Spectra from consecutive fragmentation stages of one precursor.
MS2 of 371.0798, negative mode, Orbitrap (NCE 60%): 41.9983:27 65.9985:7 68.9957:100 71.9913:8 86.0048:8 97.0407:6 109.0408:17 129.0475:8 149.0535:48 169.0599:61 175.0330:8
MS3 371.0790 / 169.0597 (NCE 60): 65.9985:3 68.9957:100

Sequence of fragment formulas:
C15H14F3N4O2S-, minus C10H6N2OS gives C5H8F3N2O-
1. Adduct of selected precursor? [M-H]-
2. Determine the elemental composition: C15H15F3N4O2S
3. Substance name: 2-{[(3-phenyl-1,2-thiazol-4-yl)carbamoyl]amino}-N-(2,2,2-trifluoroethyl)propanamide
4. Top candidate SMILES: CC(NC(=O)Nc1csnc1-c1ccccc1)C(=O)NCC(F)(F)F
